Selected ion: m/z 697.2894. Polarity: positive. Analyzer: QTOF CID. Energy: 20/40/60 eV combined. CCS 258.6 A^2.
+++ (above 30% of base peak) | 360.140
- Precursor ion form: [2M+Na]+
- Determine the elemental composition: C18H21F2NO3
